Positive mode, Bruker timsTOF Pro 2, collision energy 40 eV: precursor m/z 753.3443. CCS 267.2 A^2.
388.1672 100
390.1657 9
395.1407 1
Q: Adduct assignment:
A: [2M+Na]+
Q: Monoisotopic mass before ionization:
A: 365.1773
Q: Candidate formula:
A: C18H27N3O3S
